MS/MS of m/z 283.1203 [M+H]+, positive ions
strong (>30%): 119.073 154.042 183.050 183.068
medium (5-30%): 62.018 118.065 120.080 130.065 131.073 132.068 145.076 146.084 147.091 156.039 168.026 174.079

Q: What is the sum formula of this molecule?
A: C14H19ClN2O2
Q: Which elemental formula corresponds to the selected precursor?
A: C14H20ClN2O2+
Q: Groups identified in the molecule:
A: aniline nitrogen; carbamate; benzene ring; aryl chloride
Q: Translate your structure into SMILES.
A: CC(C)(C)OC(=O)N1CCc2cc(N)c(Cl)cc2C1
Q: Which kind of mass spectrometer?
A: Orbitrap ID-X
Q: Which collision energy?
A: NCE 60
